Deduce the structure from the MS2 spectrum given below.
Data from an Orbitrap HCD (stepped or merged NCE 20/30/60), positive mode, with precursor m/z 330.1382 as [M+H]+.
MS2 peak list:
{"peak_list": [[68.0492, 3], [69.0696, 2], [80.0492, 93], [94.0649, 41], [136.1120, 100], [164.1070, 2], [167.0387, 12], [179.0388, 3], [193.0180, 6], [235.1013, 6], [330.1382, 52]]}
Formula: C16H19N5OS
Smiles: CC(C)CC(C(=O)Nc1n[nH]c(-c2cccs2)n1)n1cccc1
